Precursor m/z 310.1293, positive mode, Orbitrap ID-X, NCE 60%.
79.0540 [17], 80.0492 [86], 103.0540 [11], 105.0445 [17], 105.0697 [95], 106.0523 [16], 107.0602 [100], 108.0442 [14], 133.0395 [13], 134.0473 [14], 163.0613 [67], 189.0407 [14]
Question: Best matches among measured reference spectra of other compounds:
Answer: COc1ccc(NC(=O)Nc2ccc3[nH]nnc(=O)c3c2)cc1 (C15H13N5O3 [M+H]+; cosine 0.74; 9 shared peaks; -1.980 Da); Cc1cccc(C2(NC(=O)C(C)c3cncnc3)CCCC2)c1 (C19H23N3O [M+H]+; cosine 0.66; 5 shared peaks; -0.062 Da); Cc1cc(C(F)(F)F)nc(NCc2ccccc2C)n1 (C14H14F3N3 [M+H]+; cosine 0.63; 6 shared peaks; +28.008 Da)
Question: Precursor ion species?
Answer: [M+H]+
Question: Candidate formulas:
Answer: C8H16F5N5O2 (-1.3 ppm), C16H15N5O2 (-1.8 ppm), C8H17ClFN9O (-2.7 ppm); 16 CHNOPSFCl formulas within 5 ppm
Question: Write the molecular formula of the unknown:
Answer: C16H15N5O2
Question: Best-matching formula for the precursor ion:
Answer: C16H16N5O2+
Question: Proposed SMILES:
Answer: O=C(NCCc1ccccc1)Nc1ccc2[nH]nnc(=O)c2c1
